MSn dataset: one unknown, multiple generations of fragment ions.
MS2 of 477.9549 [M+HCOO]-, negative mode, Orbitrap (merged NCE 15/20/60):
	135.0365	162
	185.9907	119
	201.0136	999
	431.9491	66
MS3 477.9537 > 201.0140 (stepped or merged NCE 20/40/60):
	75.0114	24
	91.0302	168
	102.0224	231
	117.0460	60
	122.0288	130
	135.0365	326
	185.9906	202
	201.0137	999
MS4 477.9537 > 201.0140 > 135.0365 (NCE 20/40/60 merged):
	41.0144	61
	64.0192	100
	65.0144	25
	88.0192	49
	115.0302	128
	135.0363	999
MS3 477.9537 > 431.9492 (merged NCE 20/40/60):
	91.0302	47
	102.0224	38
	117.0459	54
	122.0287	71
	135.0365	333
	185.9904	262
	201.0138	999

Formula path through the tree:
C15H14BrFN3O5S2- -(C8H8BrNO3S)-> C7H6FN2O2S- -(H2O2S)-> C7H4FN2-
C15H14BrFN3O5S2- -(CH2O2)-> C14H12BrFN3O3S2-
- Elemental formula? C14H13BrFN3O3S2
- Give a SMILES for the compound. CN1c2ccc(F)cc2N(CCNC(=O)c2cc(Br)cs2)S1(=O)=O
